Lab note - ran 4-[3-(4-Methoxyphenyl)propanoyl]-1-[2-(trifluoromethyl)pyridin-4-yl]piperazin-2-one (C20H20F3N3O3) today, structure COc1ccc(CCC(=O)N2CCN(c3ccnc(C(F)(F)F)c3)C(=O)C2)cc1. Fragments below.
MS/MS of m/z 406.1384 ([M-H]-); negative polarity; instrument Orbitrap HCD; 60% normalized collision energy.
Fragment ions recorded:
moz: [41.9980, 96.0085, 98.0241, 106.0419, 146.0217, 147.0356, 160.0373, 161.0324, 187.0481, 202.0505, 228.0683, 390.1058]
I: [3, 5, 3, 7, 6, 4, 21, 100, 59, 4, 3, 6]
